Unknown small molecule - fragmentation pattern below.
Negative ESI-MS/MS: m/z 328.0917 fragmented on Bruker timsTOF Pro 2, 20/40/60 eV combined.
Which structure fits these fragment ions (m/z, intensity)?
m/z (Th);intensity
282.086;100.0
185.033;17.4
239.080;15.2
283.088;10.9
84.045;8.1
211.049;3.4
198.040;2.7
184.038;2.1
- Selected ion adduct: [M+HCOO]-
- Determine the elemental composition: C13H12F3N3O
- What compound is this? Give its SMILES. N#Cc1ccc(N2CCC(C(N)=O)C2)cc1C(F)(F)F
- What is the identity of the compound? 1-[4-cyano-3-(trifluoromethyl)phenyl]pyrrolidine-3-carboxamide
